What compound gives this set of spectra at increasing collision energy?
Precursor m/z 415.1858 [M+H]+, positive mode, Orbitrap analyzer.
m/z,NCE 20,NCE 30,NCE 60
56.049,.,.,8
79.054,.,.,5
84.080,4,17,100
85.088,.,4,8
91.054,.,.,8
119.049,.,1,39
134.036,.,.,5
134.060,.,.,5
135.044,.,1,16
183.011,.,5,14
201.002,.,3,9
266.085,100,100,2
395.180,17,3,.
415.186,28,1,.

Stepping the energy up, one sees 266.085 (C13H16NO3S+) lose its lead to 84.080 (C5H10N+).
FRAGMENTS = 395.180 C20H28FN2O3S+; 266.085 C13H16NO3S+; 183.011 C8H7O3S+; 119.049 C8H7O+; 84.080 C5H10N+
FORMULA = C20H28F2N2O3S
SMILES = Cc1ccc(S(=O)(=O)N2CCCCC2)cc1C(=O)NCC1CCC(F)(F)CC1
